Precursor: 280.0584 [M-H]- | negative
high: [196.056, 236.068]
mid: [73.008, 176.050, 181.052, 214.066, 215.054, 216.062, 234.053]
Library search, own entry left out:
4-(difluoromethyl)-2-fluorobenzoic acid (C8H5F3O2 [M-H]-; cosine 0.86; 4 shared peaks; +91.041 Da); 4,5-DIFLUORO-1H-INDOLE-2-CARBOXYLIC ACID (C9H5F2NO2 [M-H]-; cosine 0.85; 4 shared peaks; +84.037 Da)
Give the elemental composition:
C14H10F3NO2
Please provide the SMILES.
O=C(O)c1ccc(Nc2ccc(C(F)(F)F)cc2)cc1
Which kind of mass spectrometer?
Orbitrap ID-X
Which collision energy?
NCE 60
